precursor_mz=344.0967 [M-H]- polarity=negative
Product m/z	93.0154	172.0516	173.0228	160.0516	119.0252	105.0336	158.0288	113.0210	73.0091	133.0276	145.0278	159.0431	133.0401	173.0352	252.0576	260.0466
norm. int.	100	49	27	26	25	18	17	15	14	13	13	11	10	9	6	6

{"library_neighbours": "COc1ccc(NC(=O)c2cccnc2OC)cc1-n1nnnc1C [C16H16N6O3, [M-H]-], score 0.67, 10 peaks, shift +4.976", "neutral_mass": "345.1037", "formula": "C16H13F2N5O2", "fragments": "172.0516 C9H6N3O-; 160.0516 C8H6N3O-; 105.0336 C7H5O-", "smiles": "COc1ccc(NC(=O)c2ccc(F)cc2F)cc1-n1nnnc1C", "instrument": "Bruker timsTOF Pro 2", "collision_energy": "60 eV", "ccs": "180.6"}
